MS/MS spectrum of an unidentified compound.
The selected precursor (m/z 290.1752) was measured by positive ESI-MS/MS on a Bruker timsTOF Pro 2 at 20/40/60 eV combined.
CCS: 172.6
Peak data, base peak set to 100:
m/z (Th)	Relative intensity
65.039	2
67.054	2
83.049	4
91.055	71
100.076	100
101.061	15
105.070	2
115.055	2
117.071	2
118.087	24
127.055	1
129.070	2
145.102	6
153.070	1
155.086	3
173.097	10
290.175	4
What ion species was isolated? [M+H]+. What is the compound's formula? C17H23NO3. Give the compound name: 4-[2-(3-phenylcyclobutyl)acetamido]pentanoic acid. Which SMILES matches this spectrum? CC(CCC(=O)O)NC(=O)CC1CC(c2ccccc2)C1.
